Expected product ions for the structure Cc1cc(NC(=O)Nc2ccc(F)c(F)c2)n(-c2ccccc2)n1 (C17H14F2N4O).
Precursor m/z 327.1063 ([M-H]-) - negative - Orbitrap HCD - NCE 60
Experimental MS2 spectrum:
peak_mz Relative ion
65.014 0.06
88.019 0.07 C6H2N-
92.050 0.03 C6H6N-
108.025 0.05 C6H3FN-
128.031 1.00 C6H4F2N-
172.086 0.02
